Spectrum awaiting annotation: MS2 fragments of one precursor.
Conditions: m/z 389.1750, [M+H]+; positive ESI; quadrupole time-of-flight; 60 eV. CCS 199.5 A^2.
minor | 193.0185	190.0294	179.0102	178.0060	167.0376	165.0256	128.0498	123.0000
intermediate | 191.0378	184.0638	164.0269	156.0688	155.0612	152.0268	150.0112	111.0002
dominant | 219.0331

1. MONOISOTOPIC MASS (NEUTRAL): 388.1666
2. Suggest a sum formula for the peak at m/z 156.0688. C10H8N2+
3. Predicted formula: C20H25ClN4O2
4. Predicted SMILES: CCN1CCN(C(=O)c2cnn(-c3cccc(Cl)c3)c2C)CC12CCOC2
